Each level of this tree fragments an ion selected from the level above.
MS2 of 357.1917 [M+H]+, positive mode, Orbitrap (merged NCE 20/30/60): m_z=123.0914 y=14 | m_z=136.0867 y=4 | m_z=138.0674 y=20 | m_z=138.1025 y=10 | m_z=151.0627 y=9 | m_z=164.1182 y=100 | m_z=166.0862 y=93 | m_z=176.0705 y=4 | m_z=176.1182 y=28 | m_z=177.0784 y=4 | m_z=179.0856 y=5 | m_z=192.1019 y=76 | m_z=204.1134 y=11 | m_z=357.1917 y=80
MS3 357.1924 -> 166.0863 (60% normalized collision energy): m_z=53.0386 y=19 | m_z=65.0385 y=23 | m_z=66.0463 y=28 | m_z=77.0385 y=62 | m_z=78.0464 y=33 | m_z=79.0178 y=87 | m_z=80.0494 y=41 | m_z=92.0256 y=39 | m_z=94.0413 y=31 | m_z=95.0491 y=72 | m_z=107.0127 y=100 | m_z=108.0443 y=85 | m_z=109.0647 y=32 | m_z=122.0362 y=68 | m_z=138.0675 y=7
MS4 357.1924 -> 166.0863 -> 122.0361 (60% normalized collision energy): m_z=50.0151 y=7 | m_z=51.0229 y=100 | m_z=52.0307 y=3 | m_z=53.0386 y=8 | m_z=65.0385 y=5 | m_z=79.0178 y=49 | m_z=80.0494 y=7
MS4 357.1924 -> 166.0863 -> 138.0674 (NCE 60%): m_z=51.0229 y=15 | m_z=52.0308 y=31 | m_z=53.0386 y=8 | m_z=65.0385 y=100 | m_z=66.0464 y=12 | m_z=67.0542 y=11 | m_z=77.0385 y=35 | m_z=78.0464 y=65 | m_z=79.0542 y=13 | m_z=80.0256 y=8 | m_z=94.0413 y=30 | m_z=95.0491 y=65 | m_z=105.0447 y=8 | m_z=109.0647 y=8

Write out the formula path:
C19H25N4O3+ -(C10H13N3O)-> C9H12NO2+ -(C2H6N)-> C7H6O2+
C19H25N4O3+ -(C10H13N3O)-> C9H12NO2+ -(CH2N)-> C8H10O2+
{"formula": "C19H24N4O3", "smiles": "COc1cc(OC)cc(N2CCC(N(C)c3nc(C)cc(C)n3)C2=O)c1"}
